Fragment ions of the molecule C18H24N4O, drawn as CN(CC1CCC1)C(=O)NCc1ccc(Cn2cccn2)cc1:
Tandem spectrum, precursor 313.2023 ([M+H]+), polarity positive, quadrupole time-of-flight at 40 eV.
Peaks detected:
strong (>30%): 171.092 120.081 100.113
medium (5-30%): 245.165 146.061 144.081 119.073 118.066 93.070 91.055 69.071
weak (<5%): 143.074 126.092 77.040
